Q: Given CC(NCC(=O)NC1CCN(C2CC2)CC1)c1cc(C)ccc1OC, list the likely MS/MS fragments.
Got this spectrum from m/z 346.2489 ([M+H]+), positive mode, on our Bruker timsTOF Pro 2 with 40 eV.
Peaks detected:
198.162;2 [C10H20N3O+]
149.097;100 [C10H13O+]
134.073;14 [C7H8N3+]
127.089;3 [C6H11N2O+]
121.065;3 [C8H9O+]
119.086;34 [C9H11+]
117.070;7 [C9H9+]
103.054;2 [C8H7+]
91.055;21 [C7H7+]
